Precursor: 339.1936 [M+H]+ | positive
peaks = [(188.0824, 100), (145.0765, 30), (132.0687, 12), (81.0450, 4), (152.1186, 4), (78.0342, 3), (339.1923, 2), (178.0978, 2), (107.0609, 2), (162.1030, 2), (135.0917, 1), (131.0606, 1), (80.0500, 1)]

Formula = C18H22N6O
Rdbe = 11
Smiles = O=C(NCCc1cn2ccccc2n1)N1CCCCC1c1cn[nH]c1
Instrument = Bruker timsTOF Pro 2
Collision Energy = 20/40/60 eV combined
Ccs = 181.2
